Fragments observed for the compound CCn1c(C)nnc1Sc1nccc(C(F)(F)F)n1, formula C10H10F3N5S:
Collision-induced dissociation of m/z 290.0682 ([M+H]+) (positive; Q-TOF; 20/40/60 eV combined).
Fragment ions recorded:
#1 (115.010,3)
#2 (115.021,3)
#3 (133.051,6)
#4 (136.025,4)
#5 (142.022,3)
#6 (147.017,6)
#7 (163.036,15)
#8 (183.048,7)
#9 (193.005,4)
#10 (203.055,34)
#11 (262.037,14)
#12 (290.069,100)
Ion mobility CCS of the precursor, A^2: 154.0
